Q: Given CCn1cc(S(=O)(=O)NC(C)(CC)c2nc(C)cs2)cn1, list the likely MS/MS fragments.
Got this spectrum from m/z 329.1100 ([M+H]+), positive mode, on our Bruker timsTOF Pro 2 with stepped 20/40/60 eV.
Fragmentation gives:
m/e;Height [%];ion
112.0227;11;
154.0695;100;C8H12NS+
161.1549;4;
172.0583;2;
173.0530;15;
182.9544;8;
226.1395;4;
268.9962;7;
273.0890;14;
299.1032;16;
CCS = 249.6
